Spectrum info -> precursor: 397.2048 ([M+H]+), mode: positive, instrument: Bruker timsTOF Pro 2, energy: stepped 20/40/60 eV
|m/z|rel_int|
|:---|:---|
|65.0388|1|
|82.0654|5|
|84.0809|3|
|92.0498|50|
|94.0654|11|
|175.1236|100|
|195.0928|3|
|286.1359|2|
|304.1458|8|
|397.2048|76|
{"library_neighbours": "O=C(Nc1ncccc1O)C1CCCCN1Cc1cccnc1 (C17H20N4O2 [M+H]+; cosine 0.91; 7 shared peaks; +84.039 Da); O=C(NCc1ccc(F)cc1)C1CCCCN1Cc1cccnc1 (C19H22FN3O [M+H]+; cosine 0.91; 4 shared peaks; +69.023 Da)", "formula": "C22H25FN4O2", "groups": "amide; lactam; tertiary amine; benzene ring; pyridine; piperidine; aryl fluoride", "smiles": "O=C(Nc1ccc(F)c(N2CCCC2=O)c1)C1CCCCN1Cc1cccnc1"}
